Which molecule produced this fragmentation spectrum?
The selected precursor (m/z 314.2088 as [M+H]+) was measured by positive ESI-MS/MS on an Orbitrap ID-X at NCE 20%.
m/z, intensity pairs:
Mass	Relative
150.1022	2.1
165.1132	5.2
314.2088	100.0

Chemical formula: C16H23N7
Q: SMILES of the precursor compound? CCc1cnc(N2CCN(c3ccc(N(C)C)nn3)CC2)nc1
